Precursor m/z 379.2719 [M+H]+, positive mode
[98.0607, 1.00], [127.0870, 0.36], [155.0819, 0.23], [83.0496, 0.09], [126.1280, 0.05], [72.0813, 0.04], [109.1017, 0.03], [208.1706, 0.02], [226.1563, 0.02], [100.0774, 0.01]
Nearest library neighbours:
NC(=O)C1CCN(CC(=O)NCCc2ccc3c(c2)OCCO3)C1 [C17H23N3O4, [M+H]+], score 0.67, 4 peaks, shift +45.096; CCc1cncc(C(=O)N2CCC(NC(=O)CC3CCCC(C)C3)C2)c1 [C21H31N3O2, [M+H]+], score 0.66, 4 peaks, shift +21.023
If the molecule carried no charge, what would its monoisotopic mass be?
378.2631
MolecularFormula:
C20H34N4O3
In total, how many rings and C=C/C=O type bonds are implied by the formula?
6
Structure, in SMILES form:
CC1CC1C(=O)NCC1CCC(CNC(=O)CNC(=O)N2CCCC2)CC1
Instrument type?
Bruker timsTOF Pro 2
Which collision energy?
40 eV
